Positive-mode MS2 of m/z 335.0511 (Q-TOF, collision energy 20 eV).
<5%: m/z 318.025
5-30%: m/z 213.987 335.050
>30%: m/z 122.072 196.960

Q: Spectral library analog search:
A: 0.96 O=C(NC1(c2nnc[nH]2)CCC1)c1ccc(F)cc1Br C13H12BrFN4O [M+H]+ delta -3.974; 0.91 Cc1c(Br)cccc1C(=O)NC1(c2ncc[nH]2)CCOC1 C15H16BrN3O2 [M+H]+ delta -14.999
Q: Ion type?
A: [M+H]+
Q: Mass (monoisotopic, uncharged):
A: 334.0429
Q: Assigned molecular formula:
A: C14H15BrN4O
Q: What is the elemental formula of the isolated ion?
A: C14H16BrN4O+
Q: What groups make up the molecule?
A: amide; benzene ring; aryl bromide
Q: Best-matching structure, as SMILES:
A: Cc1ccc(C(=O)NC2(c3nnc[nH]3)CCC2)cc1Br
